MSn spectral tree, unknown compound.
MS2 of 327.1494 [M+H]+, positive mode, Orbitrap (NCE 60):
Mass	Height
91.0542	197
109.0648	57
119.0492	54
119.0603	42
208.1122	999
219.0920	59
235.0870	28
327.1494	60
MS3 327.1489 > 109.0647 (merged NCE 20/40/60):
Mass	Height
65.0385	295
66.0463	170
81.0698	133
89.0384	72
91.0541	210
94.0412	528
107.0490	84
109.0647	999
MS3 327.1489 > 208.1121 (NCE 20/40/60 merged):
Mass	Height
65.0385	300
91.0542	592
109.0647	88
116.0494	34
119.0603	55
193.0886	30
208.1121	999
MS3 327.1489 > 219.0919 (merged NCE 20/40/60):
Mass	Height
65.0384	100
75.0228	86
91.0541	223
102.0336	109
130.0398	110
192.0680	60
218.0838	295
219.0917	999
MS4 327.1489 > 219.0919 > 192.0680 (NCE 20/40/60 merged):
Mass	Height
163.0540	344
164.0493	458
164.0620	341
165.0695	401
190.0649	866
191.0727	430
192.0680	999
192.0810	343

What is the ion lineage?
C22H19N2O+ -(C7H8O)-> C15H11N2+ -(C2H3)-> C13H8N2+
FORMULA	C22H18N2O
SMILES	Cc1cccc(-n2c(-c3ccccc3C)nc3ccccc3c2=O)c1
